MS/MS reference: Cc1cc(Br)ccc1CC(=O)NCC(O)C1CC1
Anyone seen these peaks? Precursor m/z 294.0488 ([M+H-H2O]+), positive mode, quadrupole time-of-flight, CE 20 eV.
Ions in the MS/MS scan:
Intense: 84.081 [C5H10N+]; 294.049 [C14H17BrNO+]
Moderate: 67.054 [C5H7+]; 182.981 [C8H8Br+]
CCS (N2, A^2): 162.0
